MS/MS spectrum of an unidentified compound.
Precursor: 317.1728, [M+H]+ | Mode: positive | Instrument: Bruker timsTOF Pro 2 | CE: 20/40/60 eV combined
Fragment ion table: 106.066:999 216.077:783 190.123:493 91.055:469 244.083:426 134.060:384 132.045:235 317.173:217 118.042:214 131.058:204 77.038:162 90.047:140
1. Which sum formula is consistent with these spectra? C15H20N6O2
2. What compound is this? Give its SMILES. C(=O)(NC(C)CC)c1ccc(CNC(=O)Cn2cnnn2)cc1
